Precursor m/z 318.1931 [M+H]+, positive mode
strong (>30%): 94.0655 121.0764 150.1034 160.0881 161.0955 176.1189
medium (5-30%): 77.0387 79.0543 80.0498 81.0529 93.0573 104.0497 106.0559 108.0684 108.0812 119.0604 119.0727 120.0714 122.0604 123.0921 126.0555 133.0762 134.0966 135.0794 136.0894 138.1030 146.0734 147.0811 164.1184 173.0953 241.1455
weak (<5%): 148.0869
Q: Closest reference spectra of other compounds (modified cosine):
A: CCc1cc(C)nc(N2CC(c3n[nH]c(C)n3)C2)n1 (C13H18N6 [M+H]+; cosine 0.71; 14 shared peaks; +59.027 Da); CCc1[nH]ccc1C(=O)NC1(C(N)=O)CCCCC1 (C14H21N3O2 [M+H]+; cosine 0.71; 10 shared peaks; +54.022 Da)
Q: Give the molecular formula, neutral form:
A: C16H23N5O2
Q: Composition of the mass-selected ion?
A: C16H24N5O2+
Q: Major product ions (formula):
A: 176.1189 C10H14N3+; 150.1034 C8H12N3+; 94.0655 C6H8N+
Q: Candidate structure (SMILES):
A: CCc1cc(C)nc(N2CC(N3CC(C(=O)NC)CC3=O)C2)n1
Q: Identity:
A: 1-[1-(4-ethyl-6-methylpyrimidin-2-yl)azetidin-3-yl]-N-methyl-5-oxopyrrolidine-3-carboxamide
Q: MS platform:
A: Bruker timsTOF Pro 2
Q: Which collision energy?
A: 60 eV
Q: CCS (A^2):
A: 178.1
